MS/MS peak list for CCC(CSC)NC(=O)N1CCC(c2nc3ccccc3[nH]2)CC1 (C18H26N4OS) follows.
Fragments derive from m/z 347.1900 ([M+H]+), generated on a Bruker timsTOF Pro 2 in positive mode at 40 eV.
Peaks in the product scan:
[119.0609 / 48 C7H7N2+, 157.0766 / 40 C10H9N2+, 158.0843 / 106 C10H10N2+, 170.0844 / 31 C11H10N2+, 185.1080 / 429 C12H13N2+, 200.1189 / 86 C12H14N3+, 202.1346 / 310 C12H16N3+, 228.1139 / 1000 C13H14N3O+]
Ion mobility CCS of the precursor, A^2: 181.5
